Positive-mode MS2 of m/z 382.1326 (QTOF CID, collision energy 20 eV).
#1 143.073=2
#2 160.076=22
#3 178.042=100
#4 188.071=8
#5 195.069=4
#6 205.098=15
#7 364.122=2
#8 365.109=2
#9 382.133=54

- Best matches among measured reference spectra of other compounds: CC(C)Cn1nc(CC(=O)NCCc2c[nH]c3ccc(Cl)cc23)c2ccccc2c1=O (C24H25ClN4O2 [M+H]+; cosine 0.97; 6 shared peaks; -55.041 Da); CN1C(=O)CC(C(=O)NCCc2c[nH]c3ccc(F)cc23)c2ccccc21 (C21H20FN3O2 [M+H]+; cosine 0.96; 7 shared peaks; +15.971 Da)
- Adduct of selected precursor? [M+H]+
- State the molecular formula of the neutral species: C21H20ClN3O2
- Assign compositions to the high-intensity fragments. 205.098 C11H13N2O2+; 195.069 C10H12ClN2+; 188.071 C11H10NO2+; 178.042 C10H9ClN+; 160.076 C10H10NO+
- Structural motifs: amide; lactam; benzene ring; indole; aryl chloride
- Putative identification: N-[2-(6-chloro-1H-indol-3-yl)ethyl]-1-methyl-2-oxo-1,2,3,4-tetrahydroquinoline-4-carboxamide
- Report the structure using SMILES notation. CN1C(=O)CC(C(=O)NCCc2c[nH]c3cc(Cl)ccc23)c2ccccc21
